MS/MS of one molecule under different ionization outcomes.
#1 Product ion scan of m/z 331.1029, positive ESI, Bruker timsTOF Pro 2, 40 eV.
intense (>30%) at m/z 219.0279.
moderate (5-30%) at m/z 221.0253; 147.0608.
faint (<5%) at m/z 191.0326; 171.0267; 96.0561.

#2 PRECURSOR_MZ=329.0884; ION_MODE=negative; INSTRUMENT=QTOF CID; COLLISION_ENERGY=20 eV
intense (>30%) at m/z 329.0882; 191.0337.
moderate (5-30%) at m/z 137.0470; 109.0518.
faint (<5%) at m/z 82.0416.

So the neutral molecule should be 330.0956 from 331.1029 as [M+H]+, 330.0957 from 329.0884 as [M-H]-.
What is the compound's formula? C16H15FN4OS
Product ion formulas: from the [M-H]- precursor, 191.0337 C11H8FS-; 137.0470 C5H5N4O-; 109.0518 C4H5N4-
SMILES: Cc1sc(C(=O)NCc2ncnn2C)cc1-c1ccc(F)cc1
Molecule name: 4-(4-fluorophenyl)-5-methyl-N-[(1-methyl-1H-1,2,4-triazol-5-yl)methyl]thiophene-2-carboxamide
